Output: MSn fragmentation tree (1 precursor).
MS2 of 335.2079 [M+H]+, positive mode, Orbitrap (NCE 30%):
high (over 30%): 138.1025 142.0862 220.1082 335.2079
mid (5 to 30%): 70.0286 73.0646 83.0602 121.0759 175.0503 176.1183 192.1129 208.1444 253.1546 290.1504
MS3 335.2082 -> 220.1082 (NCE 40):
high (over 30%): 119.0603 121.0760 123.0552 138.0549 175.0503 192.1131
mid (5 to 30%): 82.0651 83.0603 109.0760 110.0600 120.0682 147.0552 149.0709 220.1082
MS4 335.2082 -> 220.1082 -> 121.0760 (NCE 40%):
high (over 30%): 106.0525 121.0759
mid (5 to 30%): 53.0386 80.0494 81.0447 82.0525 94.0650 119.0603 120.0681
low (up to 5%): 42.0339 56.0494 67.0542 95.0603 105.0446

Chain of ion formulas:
C17H27N4O3+ -(C6H13NO)-> C11H14N3O2+ -(C4H5NO2)-> C7H9N2+
- What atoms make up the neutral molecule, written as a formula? C17H26N4O3
- Structure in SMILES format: CCN1C(=O)CC(C(=O)N2CCOC(C)(C)C2)C1c1nccn1C
